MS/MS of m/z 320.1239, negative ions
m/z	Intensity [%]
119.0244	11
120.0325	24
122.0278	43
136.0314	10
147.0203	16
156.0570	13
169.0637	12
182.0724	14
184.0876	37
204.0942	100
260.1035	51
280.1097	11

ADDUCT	[M-H]-
NEUTRAL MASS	321.1300
FORMULA	C13H18F3N3O3
FRAGMENTS	280.1097 C13H15FN3O3-, 260.1035 C13H14N3O3-, 136.0314 C6H3FN3-
GROUPS	carboxylic acid; methoxy; tertiary amine; pyrrolidine; imidazole; trifluoromethyl
SMILES	n1ccn(CC(F)(F)F)c1CN1CCCC1(COC)C(=O)O
INSTRUMENT	Bruker timsTOF Pro 2
COLLISION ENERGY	40 eV
CCS	165.7
